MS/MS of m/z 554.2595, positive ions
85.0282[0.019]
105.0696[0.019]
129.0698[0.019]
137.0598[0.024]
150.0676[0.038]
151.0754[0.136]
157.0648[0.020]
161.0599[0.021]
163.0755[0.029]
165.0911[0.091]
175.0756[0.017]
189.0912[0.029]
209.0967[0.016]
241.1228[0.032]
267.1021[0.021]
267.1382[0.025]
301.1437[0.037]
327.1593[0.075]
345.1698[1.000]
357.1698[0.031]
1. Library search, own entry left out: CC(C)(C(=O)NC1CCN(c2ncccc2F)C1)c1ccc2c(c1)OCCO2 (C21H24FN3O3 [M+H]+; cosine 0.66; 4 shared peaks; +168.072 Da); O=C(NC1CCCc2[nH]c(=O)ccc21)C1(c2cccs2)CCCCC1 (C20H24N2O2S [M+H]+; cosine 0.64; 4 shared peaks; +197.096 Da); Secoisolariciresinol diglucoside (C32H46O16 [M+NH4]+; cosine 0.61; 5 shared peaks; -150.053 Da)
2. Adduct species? [M+NH4]+
3. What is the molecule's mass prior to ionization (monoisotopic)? 536.2258
4. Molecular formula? C27H36O11
5. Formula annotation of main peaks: 345.1698 C20H25O5+; 327.1593 C20H23O4+; 165.0911 C10H13O2+; 151.0754 C9H11O2+; 150.0676 C9H10O2+
6. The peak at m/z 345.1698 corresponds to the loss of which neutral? C7H15NO6
7. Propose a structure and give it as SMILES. COc1ccc(C2Oc3c(OC)cc(CCCO)cc3C2COC2OC(CO)C(O)C(O)C2O)cc1OC
8. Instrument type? Orbitrap ID-X
9. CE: NCE 15/20/60 merged
